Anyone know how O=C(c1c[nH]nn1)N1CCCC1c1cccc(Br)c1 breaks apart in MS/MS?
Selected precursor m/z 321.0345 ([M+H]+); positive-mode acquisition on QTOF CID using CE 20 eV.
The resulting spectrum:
	224.008|100 C10H11BrN+
	321.035|88 C13H14BrN4O+
	223.972|81 C9H7BrNO+
	130.078|64 C10H10+
	208.997|56 C10H10Br+
	125.046|40 C4H5N4O+
	195.976|25 C8H7BrN+
	276.003|24
	129.071|22 C10H9+
	213.103|19
	128.062|18 C10H8+
	70.030|12 C3H4NO+
	96.019|9 C3H2N3O+
	70.066|6 C4H8N+
	165.076|6 C7H9N4O+
	169.088|4
